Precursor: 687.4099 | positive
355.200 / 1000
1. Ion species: [2M+Na]+
2. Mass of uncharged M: 332.2100
3. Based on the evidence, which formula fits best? C19H28N2O3
4. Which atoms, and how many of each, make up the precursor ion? C38H56N4NaO6+
5. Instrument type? Bruker timsTOF Pro 2
6. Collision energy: 20 eV
7. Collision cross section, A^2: 259.8
